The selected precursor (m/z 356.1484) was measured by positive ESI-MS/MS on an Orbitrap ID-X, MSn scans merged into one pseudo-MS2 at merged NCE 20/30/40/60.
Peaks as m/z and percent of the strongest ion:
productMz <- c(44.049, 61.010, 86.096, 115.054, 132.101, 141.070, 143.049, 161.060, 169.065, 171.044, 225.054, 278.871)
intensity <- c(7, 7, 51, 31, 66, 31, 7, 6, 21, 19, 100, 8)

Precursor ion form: [M+H]+. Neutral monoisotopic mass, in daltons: 355.1420. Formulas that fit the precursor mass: C10H19F2N7O5 (-1.3 ppm), C15H21F4NO4 (+1.3 ppm), C21H22FNOS (+1.4 ppm), C20H21NO5 (-2.4 ppm), C10H22ClF4N5O2 (+3.7 ppm); 33 CHNOPSFCl formulas within 5 ppm. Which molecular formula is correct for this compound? C20H21NO5. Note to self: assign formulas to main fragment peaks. 225.054 C14H9O3+; 132.101 C6H14NO2+; 86.096 C5H12N+. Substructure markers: 86.096 = leucine/isoleucine immonium. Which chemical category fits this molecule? Carboxylic acids and derivatives / Amino acids, peptides, and analogues. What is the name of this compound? N-[(3-HYDROXY-6-OXO-6H-BENZO[C]CHROMEN-4-YL)METHYL]-L-LEUCINE. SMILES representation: CC(C)CC(NCc1c(O)ccc2c1oc(=O)c1ccccc12)C(=O)O.
